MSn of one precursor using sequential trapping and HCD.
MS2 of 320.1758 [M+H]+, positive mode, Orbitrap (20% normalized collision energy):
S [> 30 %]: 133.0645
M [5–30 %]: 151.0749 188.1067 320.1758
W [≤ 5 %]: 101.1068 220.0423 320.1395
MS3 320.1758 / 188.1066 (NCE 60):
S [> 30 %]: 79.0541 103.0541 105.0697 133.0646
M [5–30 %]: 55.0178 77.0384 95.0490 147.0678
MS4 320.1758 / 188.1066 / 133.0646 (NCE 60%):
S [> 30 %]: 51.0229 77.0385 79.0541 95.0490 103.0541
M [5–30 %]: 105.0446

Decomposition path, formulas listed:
C20H22N3O+, minus C8H8N2 gives C12H14NO+, minus C3H5N gives C9H9O+
FORMULA	C20H21N3O
SMILES	C1(n2c(C)nc3ccccc32)CN(Cc2ccc3c(c2)CCO3)C1
